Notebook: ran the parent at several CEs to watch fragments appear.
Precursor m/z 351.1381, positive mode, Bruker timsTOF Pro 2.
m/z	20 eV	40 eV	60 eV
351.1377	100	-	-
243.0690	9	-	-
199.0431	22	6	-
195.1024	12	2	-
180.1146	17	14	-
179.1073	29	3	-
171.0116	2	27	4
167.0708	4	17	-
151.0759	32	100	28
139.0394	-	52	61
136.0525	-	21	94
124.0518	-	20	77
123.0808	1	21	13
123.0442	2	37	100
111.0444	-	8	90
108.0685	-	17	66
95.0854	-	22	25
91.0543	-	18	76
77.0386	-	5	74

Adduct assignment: [M+H]+
What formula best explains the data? C17H22N2O4S
Annotation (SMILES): CCOc1cc(S(=O)(=O)Nc2cccc(C)n2)c(OCC)cc1C
